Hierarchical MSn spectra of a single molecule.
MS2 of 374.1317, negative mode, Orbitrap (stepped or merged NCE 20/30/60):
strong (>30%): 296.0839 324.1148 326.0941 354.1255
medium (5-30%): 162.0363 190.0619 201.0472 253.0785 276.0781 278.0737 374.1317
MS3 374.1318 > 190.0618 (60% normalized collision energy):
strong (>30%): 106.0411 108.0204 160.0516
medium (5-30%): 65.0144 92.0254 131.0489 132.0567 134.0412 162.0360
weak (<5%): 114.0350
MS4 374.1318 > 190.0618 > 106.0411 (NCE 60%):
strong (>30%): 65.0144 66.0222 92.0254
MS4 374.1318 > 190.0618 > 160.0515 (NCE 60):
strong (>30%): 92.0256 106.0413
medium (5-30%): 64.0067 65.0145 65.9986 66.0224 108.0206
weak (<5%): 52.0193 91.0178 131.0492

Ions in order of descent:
C19H18F2N3O3- -(C10H10F2O)-> C9H8N3O2- -(C4H4O2)-> C5H4N3-
C19H18F2N3O3- -(C10H10F2O)-> C9H8N3O2- -(CH2O)-> C8H6N3O-
- What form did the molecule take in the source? [M-H]-
- Elemental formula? C19H19F2N3O3
- Structure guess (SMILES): O=C(NCc1nc2c(c(=O)[nH]1)COCC2)C1(c2c(F)cccc2F)CCC1
